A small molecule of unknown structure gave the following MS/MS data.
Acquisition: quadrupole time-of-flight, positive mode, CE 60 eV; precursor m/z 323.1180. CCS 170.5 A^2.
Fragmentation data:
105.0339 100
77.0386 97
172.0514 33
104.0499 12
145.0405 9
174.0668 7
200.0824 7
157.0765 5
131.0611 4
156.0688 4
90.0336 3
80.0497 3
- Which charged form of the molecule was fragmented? [M+H]+
- What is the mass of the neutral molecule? 322.1100
- Write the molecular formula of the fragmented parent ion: C14H19N4O3S+
- Product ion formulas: 200.0824 C11H10N3O+, 174.0668 C9H8N3O+, 172.0514 C9H6N3O+, 145.0405 C8H5N2O+, 77.0386 C6H5+
- Composition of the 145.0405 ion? C8H5N2O+
- Neutral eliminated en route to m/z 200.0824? C3H9NO2S
- Any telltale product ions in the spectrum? 77.0386 = phenyl
- what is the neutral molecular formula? C14H18N4O3S
- double_bond_equivalents: 8
- Groups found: aniline nitrogen, sulfonamide, benzene ring, piperidine
- What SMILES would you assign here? CS(=O)(=O)NC1CCCN(c2noc(-c3ccccc3)n2)C1
